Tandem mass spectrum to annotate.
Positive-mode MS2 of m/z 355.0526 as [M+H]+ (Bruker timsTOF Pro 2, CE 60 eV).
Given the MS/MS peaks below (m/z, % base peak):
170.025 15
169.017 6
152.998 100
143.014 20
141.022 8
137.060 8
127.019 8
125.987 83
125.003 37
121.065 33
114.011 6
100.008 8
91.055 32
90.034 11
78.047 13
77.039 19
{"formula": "C15H15ClN2O4S", "smiles": "COc1ccc(S(=O)(=O)Nc2ccc(C(N)=O)c(Cl)c2)c(C)c1"}
